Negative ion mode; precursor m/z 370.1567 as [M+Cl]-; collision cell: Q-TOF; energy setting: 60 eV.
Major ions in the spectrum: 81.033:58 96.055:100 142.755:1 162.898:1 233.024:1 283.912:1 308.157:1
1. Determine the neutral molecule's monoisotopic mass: 335.1870
2. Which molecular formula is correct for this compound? C15H22FN7O
3. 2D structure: Cn1ccnc1CN1CC(F)CC1CNC(=O)Nc1ccnn1C
